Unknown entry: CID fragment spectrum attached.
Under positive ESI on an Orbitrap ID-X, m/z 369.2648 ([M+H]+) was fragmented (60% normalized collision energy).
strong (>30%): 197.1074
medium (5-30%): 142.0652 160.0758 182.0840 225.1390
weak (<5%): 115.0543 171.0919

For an [M+H]+ ion, the uncharged species has mass 369.2648 - 1.0073 = 368.2575 Da.
Exam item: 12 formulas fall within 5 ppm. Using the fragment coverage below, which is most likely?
C22H32N4O -0.2 ppm, 100%
C12H30F2N10O +0.8 ppm, 82%
C22H40S2 +1.0 ppm, 0%
C14H36N6O3S +1.5 ppm, 14%
C15H29FN10 +3.9 ppm, 5%
The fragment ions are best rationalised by C22H32N4O (delta -0.2 ppm, RDBE 9).
Going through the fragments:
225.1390 C15H17N2+, loss of C7H16N2O
197.1074 C13H13N2+, loss of C9H20N2O
182.0840 C12H10N2+, loss of C10H23N2O
142.0652 C10H8N+, loss of C12H25N3O
Substructures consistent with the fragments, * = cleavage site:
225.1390 *Cc1cc2ccccc2nc1N1CCCCC1
142.0652 *Cc1cc2ccccc2nc1*
Verdict: OC(CNCc1cc2ccccc2nc1N1CCCCC1)CN1CCCC1 (formula C22H32N4O).
